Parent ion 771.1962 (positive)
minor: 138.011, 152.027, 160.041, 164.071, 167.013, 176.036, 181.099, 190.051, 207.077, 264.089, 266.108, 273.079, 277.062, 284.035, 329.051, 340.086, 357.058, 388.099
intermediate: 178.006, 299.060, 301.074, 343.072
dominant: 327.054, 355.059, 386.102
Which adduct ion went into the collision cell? [2M+H]+. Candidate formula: C18H16ClN5O3. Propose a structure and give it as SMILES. CNC(=O)c1ccc(OC)c(NC(=O)c2cn(-c3ccccc3Cl)nn2)c1. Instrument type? Bruker timsTOF Pro 2. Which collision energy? 20/40/60 eV combined. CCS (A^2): 266.8.
